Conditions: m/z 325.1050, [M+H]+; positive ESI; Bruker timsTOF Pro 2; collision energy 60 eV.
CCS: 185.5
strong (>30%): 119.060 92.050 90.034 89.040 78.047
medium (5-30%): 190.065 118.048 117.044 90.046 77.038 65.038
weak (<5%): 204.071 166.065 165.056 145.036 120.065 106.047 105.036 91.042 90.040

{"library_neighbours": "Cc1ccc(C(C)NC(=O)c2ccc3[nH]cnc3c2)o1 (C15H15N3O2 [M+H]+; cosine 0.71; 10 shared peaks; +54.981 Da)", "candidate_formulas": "C14H20Cl2F2N2 (+1.7 ppm), C15H12N6O3 (+2.0 ppm), C11H20N2O7S (-4.3 ppm), C11H17F5O5 (-5.8 ppm), C10H21ClN6S2 (+6.0 ppm); 74 CHNOPSFCl formulas within 10 ppm", "formula": "C15H12N6O3", "smiles": "n1ncn(-c2cccc(C(=O)NCc3ccc([N+](=O)[O-])cc3)c2)n1"}
